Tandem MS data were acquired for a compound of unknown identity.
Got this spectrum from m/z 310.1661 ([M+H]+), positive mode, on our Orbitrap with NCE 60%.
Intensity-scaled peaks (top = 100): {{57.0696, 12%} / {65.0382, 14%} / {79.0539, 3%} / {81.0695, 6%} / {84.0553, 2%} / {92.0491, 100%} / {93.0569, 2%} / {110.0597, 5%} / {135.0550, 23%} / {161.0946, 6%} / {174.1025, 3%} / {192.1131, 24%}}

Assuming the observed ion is [M+H]+, M is 310.1661 - 1.0073 = 309.1588 Da.
Candidates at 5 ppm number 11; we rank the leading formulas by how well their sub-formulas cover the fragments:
C17H19N5O -0.4 ppm, 100%
C14H20FN5O2 -4.1 ppm, 100%
C16H23NO5 +3.9 ppm, 71%
C12H19F4N5 +3.8 ppm, 70%
C17H27NS2 +1.1 ppm, 68%
Candidate C17H19N5O preferred (-0.4 ppm, RDBE 11); candidates such as C14H20FN5O2 achieve the same coverage only with more heteroatom kinds.
Explained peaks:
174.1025 C10H12N3+, loss of C7H8N2O
161.0946 C9H11N3+, loss of C8H9N2O
135.0550 C7H7N2O+, loss of C10H13N3
92.0491 C6H6N+, loss of C11H14N4O
57.0696 C4H9+, loss of C13H11N5O; butyl cation
Proposed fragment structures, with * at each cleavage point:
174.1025 *c1cc(C(C)(C)C)n2nccc2n1
135.0550 *C(=O)NCc1cccnc1
92.0491 *Cc1cccnc1
57.0696 *C(C)(C)C
Identified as 7-TERT-BUTYL-N-[(PYRIDIN-3-YL)METHYL]PYRAZOLO[1,5-A]PYRIMIDINE-5-CARBOXAMIDE (C17H19N5O); SMILES: CC(C)(C)c1cc(C(=O)NCc2cccnc2)nc2ccnn12
